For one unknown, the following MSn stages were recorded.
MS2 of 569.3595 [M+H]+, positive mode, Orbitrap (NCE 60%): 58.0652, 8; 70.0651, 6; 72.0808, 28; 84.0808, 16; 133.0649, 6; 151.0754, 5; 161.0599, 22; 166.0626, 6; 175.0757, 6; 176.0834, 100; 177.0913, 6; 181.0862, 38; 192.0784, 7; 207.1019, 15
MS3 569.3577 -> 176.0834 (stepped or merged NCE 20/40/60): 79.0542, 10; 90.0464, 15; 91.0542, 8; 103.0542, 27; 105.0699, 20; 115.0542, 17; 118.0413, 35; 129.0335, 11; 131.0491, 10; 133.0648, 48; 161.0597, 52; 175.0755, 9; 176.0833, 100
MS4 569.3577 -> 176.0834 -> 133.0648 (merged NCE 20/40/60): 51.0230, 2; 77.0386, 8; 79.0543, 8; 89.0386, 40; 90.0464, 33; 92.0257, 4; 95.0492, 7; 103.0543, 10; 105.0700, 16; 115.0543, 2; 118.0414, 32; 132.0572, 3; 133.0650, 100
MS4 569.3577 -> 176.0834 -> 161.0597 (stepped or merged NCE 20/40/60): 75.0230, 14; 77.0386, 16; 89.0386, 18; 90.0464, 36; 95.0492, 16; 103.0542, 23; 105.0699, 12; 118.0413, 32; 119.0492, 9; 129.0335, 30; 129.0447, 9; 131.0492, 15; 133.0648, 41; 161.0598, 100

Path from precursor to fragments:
C33H49N2O6+ -(C22H37N2O4)-> C11H12O2+ -(C2H3O)-> C9H9O+
C33H49N2O6+ -(C22H37N2O4)-> C11H12O2+ -(CH3)-> C10H9O2+
What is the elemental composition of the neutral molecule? C33H48N2O6
Top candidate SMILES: COc1cc(C=CCCCN2CCCN(CCCC=Cc3cc(OC)c(OC)c(OC)c3)CC2)cc(OC)c1OC
